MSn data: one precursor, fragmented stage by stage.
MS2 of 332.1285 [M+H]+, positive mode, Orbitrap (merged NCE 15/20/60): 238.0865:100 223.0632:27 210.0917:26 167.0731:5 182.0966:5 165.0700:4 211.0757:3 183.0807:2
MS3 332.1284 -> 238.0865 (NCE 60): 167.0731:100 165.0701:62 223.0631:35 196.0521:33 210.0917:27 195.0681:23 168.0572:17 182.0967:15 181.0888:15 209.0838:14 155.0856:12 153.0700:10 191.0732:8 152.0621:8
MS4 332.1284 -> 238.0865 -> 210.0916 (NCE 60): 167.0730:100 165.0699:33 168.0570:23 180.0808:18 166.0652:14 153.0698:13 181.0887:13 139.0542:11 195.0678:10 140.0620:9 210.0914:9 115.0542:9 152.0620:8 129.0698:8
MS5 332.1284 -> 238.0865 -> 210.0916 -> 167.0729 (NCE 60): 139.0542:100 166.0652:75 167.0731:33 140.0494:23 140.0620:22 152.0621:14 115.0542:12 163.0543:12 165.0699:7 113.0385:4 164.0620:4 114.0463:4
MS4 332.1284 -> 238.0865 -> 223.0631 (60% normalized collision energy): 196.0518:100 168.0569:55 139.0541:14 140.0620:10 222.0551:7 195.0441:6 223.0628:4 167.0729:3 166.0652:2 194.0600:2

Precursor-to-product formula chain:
C21H18NO3+ -(C6H6O)-> C15H12NO2+ -(CO)-> C14H12NO+ -(C2H3O)-> C12H9N+
C21H18NO3+ -(C6H6O)-> C15H12NO2+ -(CH3)-> C14H9NO2+
Which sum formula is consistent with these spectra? C21H17NO3
Structure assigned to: BHPI
Annotation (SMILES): Cc1cccc2c1NC(=O)C2(c1ccc(O)cc1)c1ccc(O)cc1
